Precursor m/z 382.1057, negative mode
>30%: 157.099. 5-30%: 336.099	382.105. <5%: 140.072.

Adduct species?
[M+HCOO]-
Theoretical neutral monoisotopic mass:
337.1072
Neutral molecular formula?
C13H18F3N3O2S
Putative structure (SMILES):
O=C(NCCc1nc(C(F)(F)F)cs1)NC1CCCCC1O
Instrument:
Bruker timsTOF Pro 2
Collision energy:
20 eV
CCS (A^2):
185.4
